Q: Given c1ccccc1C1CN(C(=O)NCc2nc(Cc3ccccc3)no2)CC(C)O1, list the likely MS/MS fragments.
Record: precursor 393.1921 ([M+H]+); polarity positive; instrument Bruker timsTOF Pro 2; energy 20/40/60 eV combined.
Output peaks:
mzs <- c(91.0546, 103.0546, 105.0703, 121.0652, 160.1126, 178.1232, 204.1024, 393.1931)
intensities <- c(49, 55, 33, 66, 72, 100, 37, 80)
Ion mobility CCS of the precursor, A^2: 194.4
